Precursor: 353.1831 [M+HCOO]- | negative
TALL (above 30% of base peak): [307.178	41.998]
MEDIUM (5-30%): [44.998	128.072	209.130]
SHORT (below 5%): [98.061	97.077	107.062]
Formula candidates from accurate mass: C15H24N4O3 (+0.2 ppm), C13H26F2N4S (+0.9 ppm), C10H25ClN8O (+3.0 ppm), C12H25FN4O4 (-3.5 ppm); 7 CHNOPSFCl formulas within 5 ppm. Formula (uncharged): C15H24N4O3. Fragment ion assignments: 307.178 C15H23N4O3-; 209.130 C11H17N2O2-; 98.061 C5H8NO-; 41.998 CNO-. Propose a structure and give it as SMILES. CCNC(=O)N1CCCCC1c1nnc(C2CCOCC2)o1. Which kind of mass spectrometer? Orbitrap ID-X, MSn scans merged into one pseudo-MS2. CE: merged NCE 15/20/40/60.
